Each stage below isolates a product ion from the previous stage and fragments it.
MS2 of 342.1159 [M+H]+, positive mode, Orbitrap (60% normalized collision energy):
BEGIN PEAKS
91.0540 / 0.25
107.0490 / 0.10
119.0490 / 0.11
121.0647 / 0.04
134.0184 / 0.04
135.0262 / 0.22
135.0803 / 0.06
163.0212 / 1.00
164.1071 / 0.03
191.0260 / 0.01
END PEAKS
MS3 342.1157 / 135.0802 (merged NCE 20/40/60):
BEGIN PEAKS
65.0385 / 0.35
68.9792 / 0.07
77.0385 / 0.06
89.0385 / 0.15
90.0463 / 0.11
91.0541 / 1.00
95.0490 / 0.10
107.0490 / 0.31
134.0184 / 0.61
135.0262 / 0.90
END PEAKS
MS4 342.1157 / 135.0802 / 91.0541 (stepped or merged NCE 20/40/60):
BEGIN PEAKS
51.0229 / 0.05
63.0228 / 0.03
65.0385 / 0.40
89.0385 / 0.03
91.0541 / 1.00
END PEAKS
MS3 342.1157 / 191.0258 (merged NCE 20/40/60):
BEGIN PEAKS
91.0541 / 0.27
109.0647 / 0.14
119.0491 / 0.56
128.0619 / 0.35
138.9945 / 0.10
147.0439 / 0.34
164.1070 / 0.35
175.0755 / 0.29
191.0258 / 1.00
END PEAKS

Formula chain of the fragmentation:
C19H20NO3S+, minus C10H9NO2S gives C9H11O+, minus C2H4O gives C7H7+
- Suggest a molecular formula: C19H19NO3S
- Inferred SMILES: CCOc1ccc(CC(=O)NCc2cc(-c3ccco3)cs2)cc1
